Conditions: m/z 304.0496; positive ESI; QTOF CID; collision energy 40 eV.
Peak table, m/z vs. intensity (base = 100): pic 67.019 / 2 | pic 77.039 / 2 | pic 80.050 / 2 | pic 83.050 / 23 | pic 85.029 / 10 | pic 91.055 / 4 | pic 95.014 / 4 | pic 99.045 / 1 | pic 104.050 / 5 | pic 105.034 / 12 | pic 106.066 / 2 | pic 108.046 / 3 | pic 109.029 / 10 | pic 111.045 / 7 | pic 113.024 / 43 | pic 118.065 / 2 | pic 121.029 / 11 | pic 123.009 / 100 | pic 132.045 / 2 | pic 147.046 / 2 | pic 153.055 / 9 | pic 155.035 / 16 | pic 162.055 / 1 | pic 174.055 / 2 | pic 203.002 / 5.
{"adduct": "[M+H]+", "formula": "C11H13NO7S", "smiles": "COC(=O)c1cc(S(=O)(=O)N2CC(C(=O)O)C2)oc1C", "name": "1-{[4-(methoxycarbonyl)-5-methylfuran-2-yl]sulfonyl}azetidine-3-carboxylic acid"}
